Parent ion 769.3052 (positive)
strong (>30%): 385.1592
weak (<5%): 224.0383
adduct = [2M+H]+
formula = C21H24N2O3S
fragments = 224.0383 C10H10NO3S+
smiles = c12c(CC)cccc1CCCN2C(=O)c1ccc(N2CCCS2(=O)=O)cc1
name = 2-[4-(8-ethyl-1,2,3,4-tetrahydroquinoline-1-carbonyl)phenyl]-1lambda6,2-thiazolidine-1,1-dione
instrument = Bruker timsTOF Pro 2
collision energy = 40 eV
ccs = 268.5
